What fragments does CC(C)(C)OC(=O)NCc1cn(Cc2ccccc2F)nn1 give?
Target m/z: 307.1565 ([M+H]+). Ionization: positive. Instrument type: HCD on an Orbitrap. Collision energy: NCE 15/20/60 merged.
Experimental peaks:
109.0446:100[C7H6F+] 115.0540:8 122.0399:14 133.0447:3 135.0603:3 161.0635:10 162.0714:40 190.0776:9[C10H9FN3+] 207.1042:35[C10H12FN4+] 251.0939:98[C11H12FN4O2+]
